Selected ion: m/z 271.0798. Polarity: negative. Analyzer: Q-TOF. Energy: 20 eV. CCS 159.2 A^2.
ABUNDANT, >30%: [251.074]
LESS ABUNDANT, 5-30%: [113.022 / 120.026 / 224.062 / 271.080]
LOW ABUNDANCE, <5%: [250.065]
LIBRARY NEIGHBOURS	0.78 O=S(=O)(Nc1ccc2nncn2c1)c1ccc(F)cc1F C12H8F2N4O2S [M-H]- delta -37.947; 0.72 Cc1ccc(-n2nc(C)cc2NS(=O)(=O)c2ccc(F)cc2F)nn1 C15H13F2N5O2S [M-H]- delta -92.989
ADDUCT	[M-H]-
NEUTRAL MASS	272.0874
FORMULA	C14H10F2N4
SMILES	Fc1ccc(CNc2ccc3nccnc3n2)c(F)c1
